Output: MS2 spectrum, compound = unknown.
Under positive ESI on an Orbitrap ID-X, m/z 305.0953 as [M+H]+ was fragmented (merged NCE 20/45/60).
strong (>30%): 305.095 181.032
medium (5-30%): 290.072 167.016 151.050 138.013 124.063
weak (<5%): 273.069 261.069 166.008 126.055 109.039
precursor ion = C15H17N2O3S+
formula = C15H16N2O3S
rdbe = 9
groups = amide; methoxy; thioether; benzene ring; pyridine
smiles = COc1ccc(NC(=O)c2ccc(SC)cc2OC)cn1
name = 2-methoxy-N-(6-methoxy-3-pyridinyl)-4-(methylsulfanyl)benzamide
